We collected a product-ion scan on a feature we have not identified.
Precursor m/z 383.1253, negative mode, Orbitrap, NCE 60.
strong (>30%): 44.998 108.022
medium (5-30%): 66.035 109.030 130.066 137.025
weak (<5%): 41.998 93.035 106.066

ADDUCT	[M+HCOO]-
FORMULA	C19H18N2O4
RDBE	12
GROUPS	urea; benzene ring; alkyne
SMILES	c1cccc(NC(=O)NCC#CCOc2ccc3c(c2)OCO3)c1C
